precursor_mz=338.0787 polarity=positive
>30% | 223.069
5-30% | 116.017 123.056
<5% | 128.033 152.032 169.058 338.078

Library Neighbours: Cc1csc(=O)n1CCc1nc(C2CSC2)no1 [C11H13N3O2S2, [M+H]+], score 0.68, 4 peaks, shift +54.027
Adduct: [M+H]+
Candidate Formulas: C12H14F3N3O3S (+1.9 ppm), C18H15N3S2 (+2.0 ppm), C13H7F4N7 (+4.5 ppm), C10H8FN9O4 (+9.2 ppm), C8H10F3N9OS (+9.8 ppm); 94 CHNOPSFCl formulas within 10 ppm
Formula: C12H14F3N3O3S
Fragments: 169.058 C5H8F3N2O+
Rdbe: 6
Groups: thiazole, trifluoromethyl
Smiles: Cc1csc(=O)n1CCc1nc(CCOCC(F)(F)F)no1
Instrument: Bruker timsTOF Pro 2
Collision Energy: stepped 20/40/60 eV
Ccs: 163.1
